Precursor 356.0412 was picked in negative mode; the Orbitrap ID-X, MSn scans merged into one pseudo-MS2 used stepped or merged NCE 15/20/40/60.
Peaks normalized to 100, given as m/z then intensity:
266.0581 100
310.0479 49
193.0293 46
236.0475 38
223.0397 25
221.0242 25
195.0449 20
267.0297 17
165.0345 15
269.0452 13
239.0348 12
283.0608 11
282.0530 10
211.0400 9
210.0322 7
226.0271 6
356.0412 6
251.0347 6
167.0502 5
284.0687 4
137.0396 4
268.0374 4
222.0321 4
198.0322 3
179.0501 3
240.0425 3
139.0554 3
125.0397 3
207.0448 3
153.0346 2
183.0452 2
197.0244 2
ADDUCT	[M-H]-
NEUTRAL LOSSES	NO2 (a nitro radical) to 310.0479
FORMULA	C17H11NO8
SMILES	COc1cc(O)cc2c1cc([N+](=O)[O-])c1c(C(=O)O)cc3c(c12)OCO3
NAME	Aristolochic acid d
REPORTED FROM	Aristolochia pubescens, Aristolochia mollissima, Aristolochia kaempferi and others
